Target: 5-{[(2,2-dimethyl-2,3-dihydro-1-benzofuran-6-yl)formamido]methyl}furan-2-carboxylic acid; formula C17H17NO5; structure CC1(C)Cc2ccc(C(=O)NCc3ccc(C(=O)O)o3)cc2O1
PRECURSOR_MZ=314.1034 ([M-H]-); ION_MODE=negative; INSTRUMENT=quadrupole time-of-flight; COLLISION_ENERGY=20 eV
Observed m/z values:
190.0879 236 C11H12NO2-
214.0877 30 C13H12NO2-
226.1238 32 C15H16NO-
240.0670 20 C14H10NO3-
242.1189 71 C15H16NO2-
255.0906 192 C15H13NO3-
270.1137 999 C16H16NO3-
314.1033 40 C17H16NO5-
